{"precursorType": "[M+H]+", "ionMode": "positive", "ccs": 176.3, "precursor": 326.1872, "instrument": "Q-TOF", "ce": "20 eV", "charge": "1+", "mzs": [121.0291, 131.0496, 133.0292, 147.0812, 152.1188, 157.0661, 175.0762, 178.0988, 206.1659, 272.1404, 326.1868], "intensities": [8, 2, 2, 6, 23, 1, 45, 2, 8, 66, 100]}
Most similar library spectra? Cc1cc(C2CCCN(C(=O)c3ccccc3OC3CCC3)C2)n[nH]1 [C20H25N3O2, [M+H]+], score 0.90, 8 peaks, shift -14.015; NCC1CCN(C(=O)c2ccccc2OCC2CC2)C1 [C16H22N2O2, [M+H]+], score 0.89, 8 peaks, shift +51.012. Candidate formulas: C11H25ClFN7O (+1.9 ppm), C17H28NO3P (-2.3 ppm), C19H23N3O2 (+2.8 ppm), C9H21F2N9O2 (+4.0 ppm); 27 CHNOPSFCl formulas within 10 ppm. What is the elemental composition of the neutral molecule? C19H23N3O2. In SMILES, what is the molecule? O=C(c1ccccc1OC1CCC1)N1CCCC(c2ccn[nH]2)C1.
